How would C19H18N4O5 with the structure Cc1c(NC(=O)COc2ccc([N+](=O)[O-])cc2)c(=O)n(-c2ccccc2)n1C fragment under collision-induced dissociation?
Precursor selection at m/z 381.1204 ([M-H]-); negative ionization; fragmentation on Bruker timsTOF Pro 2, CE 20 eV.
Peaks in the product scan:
138.0194, 100 = C6H4NO3-
204.0774, 8
229.0858, 3
323.1150, 17 = C17H15N4O3-
366.0963, 5 = C18H14N4O5-
381.1208, 12 = C19H17N4O5-
